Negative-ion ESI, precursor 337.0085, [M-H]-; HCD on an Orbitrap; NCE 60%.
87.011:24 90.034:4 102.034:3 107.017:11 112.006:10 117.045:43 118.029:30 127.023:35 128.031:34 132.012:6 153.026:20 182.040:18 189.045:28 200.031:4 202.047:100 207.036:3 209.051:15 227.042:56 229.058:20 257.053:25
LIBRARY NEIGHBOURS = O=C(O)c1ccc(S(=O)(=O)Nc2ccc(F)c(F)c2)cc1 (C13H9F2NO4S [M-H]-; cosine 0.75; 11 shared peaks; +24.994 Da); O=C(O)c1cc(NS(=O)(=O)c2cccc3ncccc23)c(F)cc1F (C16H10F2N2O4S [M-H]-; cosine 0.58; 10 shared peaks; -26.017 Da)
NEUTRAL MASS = 338.0173
CANDIDATE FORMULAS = C20H6N2O2S (+2.3 ppm), C10H13ClFN4O2PS (-3.4 ppm), C14H8F2N2O4S (-4.5 ppm); 65 CHNOPSFCl formulas within 5 ppm
FORMULA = C14H8F2N2O4S
FRAGMENTS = 128.031 C6H4F2N-, 102.034 C7H4N-
SMILES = N#Cc1ccccc1S(=O)(=O)Nc1cc(F)c(F)cc1C(=O)O
